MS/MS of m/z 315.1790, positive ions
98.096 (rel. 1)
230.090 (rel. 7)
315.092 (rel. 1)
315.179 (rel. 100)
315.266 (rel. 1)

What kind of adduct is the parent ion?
[M+H]+
Formula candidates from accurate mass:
C15H21F3N4 (-0.3 ppm), C10H19FN10O (-3.2 ppm), C16H26O6 (-3.9 ppm); 15 CHNOPSFCl formulas within 5 ppm
Molecular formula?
C15H21F3N4
Proposed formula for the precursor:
C15H22F3N4+
Canonical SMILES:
FC(F)(F)c1ccnc(N2CCC(N3CCCCC3)CC2)n1
Instrument:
Orbitrap ID-X
Which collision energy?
15% (normalized)
